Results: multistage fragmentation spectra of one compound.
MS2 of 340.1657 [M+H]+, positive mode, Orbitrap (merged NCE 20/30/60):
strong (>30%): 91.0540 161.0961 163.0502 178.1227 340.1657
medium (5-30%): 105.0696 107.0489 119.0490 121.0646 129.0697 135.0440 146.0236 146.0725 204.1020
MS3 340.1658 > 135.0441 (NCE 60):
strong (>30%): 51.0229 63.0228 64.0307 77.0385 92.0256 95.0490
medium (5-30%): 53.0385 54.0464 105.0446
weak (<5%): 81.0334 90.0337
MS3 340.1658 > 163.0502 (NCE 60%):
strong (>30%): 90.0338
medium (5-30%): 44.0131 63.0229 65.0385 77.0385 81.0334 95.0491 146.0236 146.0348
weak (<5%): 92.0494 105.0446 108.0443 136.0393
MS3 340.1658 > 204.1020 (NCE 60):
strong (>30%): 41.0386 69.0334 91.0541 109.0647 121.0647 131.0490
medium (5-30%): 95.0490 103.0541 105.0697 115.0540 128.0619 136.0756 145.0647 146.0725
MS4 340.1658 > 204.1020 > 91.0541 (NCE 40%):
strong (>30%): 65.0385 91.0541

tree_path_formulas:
C19H22N3O3+ -(C11H15NO)-> C8H7N2O2+
C19H22N3O3+ -(C7H8N2O)-> C12H14NO2+ -(C5H7NO2)-> C7H7+
Q: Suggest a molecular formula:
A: C19H21N3O3
Q: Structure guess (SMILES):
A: COc1ccc(C2CCN(C(=O)Nc3ccc(C(N)=O)cc3)C2)cc1
